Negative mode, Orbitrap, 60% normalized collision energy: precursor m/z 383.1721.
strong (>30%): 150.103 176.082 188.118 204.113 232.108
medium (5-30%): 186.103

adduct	[M+HCOO]-
formula	C19H22N4O2
smiles	O=C(Nc1cc(C2CCCC2)[nH]n1)C1CC(=O)N(c2ccccc2)C1
